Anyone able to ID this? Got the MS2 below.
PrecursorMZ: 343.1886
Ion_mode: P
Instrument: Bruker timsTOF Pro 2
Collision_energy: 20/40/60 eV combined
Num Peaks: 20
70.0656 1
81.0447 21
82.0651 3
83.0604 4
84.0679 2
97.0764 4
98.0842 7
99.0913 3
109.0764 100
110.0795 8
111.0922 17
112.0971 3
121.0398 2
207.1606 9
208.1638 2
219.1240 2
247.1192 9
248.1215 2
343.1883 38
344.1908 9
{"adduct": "[M+H]+", "formula": "C17H22N6O2", "name": "1-[(1-ethyl-1H-imidazol-2-yl)methyl]-4-{[3-(furan-2-yl)-1,2,4-oxadiazol-5-yl]methyl}piperazine", "smiles": "c1(-c2noc(CN3CCN(Cc4nccn4CC)CC3)n2)ccco1"}
